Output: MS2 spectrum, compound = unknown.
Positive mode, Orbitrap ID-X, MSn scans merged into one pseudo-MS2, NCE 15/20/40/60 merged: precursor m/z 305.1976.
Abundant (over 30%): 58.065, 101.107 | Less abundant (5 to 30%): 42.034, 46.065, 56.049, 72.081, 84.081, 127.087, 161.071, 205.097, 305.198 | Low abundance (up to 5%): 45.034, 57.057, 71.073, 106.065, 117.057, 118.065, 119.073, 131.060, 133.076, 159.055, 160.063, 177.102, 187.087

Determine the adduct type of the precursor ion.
[M+H]+
Parent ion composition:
C16H25N4O2+
Neutral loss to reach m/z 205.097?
C5H12N2
From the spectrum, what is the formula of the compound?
C16H24N4O2
functional_groups:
tertiary amine; aniline nitrogen; urea; benzene ring; morpholine
Best-matching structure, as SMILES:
CN(C)C1CN(C(=O)Nc2cccc(N3CCOCC3)c2)C1
